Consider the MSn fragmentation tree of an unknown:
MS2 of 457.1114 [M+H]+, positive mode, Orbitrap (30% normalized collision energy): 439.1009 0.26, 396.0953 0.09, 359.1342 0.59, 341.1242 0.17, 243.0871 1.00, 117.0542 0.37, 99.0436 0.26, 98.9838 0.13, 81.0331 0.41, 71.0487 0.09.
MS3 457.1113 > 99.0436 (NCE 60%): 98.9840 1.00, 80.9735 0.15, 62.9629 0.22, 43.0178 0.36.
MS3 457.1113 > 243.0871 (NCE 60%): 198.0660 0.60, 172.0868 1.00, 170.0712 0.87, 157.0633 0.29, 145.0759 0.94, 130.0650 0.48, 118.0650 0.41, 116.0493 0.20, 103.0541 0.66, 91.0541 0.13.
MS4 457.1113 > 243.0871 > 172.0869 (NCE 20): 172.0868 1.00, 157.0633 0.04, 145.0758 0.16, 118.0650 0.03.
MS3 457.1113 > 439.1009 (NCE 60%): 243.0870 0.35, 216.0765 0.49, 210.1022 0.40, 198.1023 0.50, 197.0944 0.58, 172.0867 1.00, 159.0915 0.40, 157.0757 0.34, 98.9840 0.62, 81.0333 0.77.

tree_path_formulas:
C17H22N4O9P+ -(C12H15N4O7P)-> C5H7O2+
C17H22N4O9P+ -(C5H11O7P)-> C12H11N4O2+
C17H22N4O9P+ -(H2O)-> C17H20N4O8P+
{"formula": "C17H21N4O9P", "class": "Nucleosides, nucleotides, and analogues / Flavin nucleotides", "np_class": "Alkaloids > Pseudoalkaloids > pteridine alkaloids", "smiles": "O=c1nc2n(CC(O)C(O)C(O)COP(=O)(O)O)c3cc(C)c(C)cc3nc-2c(=O)[nH]1", "name": "flavin mononucleotide", "main_genus": "Homo"}
